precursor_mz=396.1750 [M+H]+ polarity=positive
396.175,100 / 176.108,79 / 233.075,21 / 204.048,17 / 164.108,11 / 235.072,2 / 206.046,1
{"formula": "C22H25N3O2S", "fragments": "233.075 C12H13N2OS+; 204.048 C11H10NOS+; 176.108 C11H14NO+; 164.108 C10H14NO+", "rdbe": "12", "groups": "amide, aniline nitrogen, benzene ring, pyridine, morpholine, thiophene", "name": "3,4,6-trimethyl-N-{[2-(morpholin-4-yl)phenyl]methyl}thieno[2,3-b]pyridine-2-carboxamide", "smiles": "Cc1cc(C)c2c(C)c(C(=O)NCc3ccccc3N3CCOCC3)sc2n1", "instrument": "Bruker timsTOF Pro 2", "collision_energy": "20 eV", "ccs": "197.9"}
